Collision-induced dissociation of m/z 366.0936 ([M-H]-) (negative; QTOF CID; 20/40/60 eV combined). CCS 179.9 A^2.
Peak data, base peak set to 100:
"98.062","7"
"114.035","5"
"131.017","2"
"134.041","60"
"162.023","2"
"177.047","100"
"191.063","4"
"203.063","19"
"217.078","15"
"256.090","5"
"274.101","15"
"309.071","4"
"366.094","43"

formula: C16H18FN3O4S
groups: amide, benzene ring, indole, aryl fluoride
smiles: c1ccc2[nH]c(C(=O)N3CCS(=O)(=O)CC3CC(=O)NC)cc2c1F
